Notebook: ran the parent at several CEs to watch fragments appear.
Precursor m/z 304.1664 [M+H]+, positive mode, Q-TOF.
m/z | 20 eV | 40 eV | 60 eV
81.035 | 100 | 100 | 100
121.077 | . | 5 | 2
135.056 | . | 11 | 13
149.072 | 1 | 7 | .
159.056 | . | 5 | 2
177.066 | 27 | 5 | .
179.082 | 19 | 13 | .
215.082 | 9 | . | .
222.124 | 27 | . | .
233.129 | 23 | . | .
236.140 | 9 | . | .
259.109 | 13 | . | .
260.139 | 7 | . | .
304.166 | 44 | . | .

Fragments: 259.109 C14H15N2O3+, 222.124 C11H16N3O2+, 179.082 C9H11N2O2+, 177.066 C9H9N2O2+, 135.056 C7H7N2O+, 81.035 C5H5O+
Formula: C16H21N3O3
Smiles: CCN(Cc1ccoc1)C(=O)c1n[nH]c2c1CC(C)OC2C
